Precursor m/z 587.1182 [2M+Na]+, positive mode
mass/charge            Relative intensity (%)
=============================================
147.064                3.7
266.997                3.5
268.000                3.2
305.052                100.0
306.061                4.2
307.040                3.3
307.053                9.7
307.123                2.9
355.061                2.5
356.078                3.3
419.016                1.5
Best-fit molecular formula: C13H12F2N2OS. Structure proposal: O=C(Cc1c(F)cccc1F)NCCc1nccs1. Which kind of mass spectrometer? Bruker timsTOF Pro 2. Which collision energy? 40 eV. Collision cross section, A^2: 223.4.
